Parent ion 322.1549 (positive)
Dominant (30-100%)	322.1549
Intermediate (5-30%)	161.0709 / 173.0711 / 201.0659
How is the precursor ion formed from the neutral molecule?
[M+H]+
Monoisotopic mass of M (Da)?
321.1477
Formulas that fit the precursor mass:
C11H20F5N3O2 (+0.2 ppm), C19H19N3O2 (-0.3 ppm), C16H20FN3O3 (-3.9 ppm); 17 CHNOPSFCl formulas within 5 ppm
Formula:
C19H19N3O2
Main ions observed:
201.0659 C11H9N2O2+, 173.0711 C10H9N2O+, 161.0709 C9H9N2O+
Give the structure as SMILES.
c1ccc(CC)c(NC(=O)COc2nc(C)nc3ccccc23)c1
Instrument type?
Orbitrap ID-X
Collision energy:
NCE 20
